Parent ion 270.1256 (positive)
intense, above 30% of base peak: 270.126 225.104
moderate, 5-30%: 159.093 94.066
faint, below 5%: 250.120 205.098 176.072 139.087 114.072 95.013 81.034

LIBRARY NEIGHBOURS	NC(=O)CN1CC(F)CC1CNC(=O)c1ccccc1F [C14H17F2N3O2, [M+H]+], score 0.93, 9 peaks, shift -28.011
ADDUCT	[M+H]+
NEUTRAL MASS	269.1176
CANDIDATE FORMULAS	C13H20NO3P (+0.9 ppm), C12H16FN3O3 (+2.8 ppm), C10H13F2N7 (-6.4 ppm); 19 CHNOPSFCl formulas within 10 ppm
FORMULA	C12H16FN3O3
SMILES	NC(=O)CN1CC(F)CC1CNC(=O)c1ccco1
INSTRUMENT	Bruker timsTOF Pro 2
COLLISION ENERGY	20 eV
CCS	156.0
